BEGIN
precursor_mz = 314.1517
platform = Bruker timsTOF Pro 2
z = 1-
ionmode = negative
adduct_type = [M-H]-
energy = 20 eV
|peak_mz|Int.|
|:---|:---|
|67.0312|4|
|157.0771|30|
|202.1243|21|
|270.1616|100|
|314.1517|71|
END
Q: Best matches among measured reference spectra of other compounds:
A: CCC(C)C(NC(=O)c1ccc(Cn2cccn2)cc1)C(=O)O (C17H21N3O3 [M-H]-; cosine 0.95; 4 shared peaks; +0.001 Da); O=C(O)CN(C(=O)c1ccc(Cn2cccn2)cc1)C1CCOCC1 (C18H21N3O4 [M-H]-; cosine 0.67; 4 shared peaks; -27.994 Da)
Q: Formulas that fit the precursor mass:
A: C11H27Cl2N5O (-0.9 ppm), C17H21N3O3 (+2.2 ppm), C14H25ClF3NO (+4.1 ppm), C9H26ClN7OS (-5.8 ppm); 34 CHNOPSFCl formulas within 10 ppm
Q: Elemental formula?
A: C17H21N3O3
Q: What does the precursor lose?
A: CO2 (carbon dioxide) to 270.1616
Q: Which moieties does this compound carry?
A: carboxylic acid; amide; benzene ring; imidazole
Q: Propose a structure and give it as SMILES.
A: CC(C)CC(NC(=O)c1ccc(Cn2ccnc2)cc1)C(=O)O
Q: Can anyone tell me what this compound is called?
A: 2-({4-[(1H-imidazol-1-yl)methyl]phenyl}formamido)-4-methylpentanoic acid
